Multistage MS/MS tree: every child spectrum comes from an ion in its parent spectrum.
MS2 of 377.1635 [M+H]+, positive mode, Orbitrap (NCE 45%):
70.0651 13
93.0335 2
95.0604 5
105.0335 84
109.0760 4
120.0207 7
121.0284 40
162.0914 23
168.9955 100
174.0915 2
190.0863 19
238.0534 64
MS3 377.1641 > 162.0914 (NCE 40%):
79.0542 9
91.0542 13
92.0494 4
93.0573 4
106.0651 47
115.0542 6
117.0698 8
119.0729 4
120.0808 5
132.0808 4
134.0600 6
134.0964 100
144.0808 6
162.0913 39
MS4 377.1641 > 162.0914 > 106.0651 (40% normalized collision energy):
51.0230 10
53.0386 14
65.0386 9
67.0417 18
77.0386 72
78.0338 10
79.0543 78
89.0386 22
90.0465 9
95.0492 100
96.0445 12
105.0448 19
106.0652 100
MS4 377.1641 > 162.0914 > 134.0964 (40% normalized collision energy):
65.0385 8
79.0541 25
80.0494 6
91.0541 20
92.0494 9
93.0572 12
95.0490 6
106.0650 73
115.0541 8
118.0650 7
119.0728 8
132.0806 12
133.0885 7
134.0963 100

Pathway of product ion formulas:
C18H25N4O3S+ -(C8H13N3O2S)-> C10H12NO+ -(C3H4O)-> C7H8N+
C18H25N4O3S+ -(C8H13N3O2S)-> C10H12NO+ -(CO)-> C9H12N+
{"formula": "C18H24N4O3S", "smiles": "Cn1cc(CCCNC(=O)c2cccc(S(=O)(=O)N3CCCC3)c2)cn1"}
